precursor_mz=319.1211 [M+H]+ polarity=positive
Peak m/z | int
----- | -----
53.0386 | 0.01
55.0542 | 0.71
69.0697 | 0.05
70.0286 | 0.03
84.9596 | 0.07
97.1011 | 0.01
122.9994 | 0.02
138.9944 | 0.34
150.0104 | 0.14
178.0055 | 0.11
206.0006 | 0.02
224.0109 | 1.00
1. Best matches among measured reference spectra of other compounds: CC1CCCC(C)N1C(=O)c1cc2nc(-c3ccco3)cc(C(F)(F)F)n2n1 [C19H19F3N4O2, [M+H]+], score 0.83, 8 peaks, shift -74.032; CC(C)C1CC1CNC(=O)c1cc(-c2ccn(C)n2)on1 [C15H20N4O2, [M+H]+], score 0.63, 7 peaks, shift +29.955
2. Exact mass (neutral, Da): 318.1135
3. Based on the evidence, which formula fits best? C17H19ClN2O2
4. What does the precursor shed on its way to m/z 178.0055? C8H15NO
5. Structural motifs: amide; benzene ring; piperidine; aryl chloride
6. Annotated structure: CC1CCCC(C)N1C(=O)c1cc(-c2ccccc2Cl)on1
7. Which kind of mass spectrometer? Orbitrap ID-X
8. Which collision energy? NCE 60%
